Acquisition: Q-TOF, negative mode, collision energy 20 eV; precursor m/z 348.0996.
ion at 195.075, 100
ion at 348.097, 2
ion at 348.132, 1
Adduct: [M-H]-
Candidate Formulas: C14H18F3N3O2S (-0.9 ppm), C11H17ClFN7O3 (+1.0 ppm), C16H22ClF2NOS (-2.8 ppm), C14H24ClN3OS2 (+5.6 ppm), C10H22F2N3O4PS (+9.2 ppm); 85 CHNOPSFCl formulas within 10 ppm
Formula: C14H18F3N3O2S
Smiles: CCc1nc(CC(=O)N2CCCC2C(=O)NCC(F)(F)F)cs1
